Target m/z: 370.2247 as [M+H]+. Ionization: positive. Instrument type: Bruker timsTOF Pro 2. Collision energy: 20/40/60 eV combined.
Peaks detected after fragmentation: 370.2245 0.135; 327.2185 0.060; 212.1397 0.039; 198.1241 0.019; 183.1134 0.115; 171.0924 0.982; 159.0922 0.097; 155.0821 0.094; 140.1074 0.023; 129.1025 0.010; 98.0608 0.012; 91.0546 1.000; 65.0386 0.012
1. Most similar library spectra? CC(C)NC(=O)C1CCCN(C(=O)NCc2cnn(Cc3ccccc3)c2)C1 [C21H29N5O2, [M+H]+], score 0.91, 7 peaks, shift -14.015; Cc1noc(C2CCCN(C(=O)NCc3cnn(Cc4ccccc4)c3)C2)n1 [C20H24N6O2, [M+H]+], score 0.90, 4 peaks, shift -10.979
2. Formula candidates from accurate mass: C20H27N5O2 (+2.6 ppm), C17H31ClF3N3 (+4.2 ppm), C18H37Cl2NO2 (-7.3 ppm); 34 CHNOPSFCl formulas within 10 ppm
3. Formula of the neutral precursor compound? C20H27N5O2
4. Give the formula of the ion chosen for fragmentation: C20H28N5O2+
5. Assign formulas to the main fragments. 183.1134 C9H15N2O2+; 171.0924 C11H11N2+; 159.0922 C10H11N2+; 155.0821 C7H11N2O2+; 91.0546 C7H7+
6. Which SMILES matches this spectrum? O=C(NCc1cnn(Cc2ccccc2)c1)N1CCC(N2CCOCC2)C1
